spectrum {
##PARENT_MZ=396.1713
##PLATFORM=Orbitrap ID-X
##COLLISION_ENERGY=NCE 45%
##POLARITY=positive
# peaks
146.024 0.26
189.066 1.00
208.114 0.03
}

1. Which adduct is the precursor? [M+H]+
2. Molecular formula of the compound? C22H22FN3O3
3. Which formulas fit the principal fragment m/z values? 189.066 C10H9N2O2+, 146.024 C8H4NO2+
4. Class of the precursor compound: Organic oxygen compounds > Organooxygen compounds > Carbonyl compounds
5. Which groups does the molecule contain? ketone, tertiary amine, benzene ring, piperidine, pyrimidine, aryl fluoride
6. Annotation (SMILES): O=C(c1ccc(F)cc1)C1CCN(CCn2c(=O)[nH]c3ccccc3c2=O)CC1
7. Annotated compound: Ketanserin
